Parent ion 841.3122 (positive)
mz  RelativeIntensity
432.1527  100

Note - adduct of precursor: [2M+Na]+. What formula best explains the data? C20H22F3N3O3. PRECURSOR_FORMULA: C40H44F6N6NaO6+. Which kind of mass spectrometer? Bruker timsTOF Pro 2. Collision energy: 40 eV. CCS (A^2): 269.7.
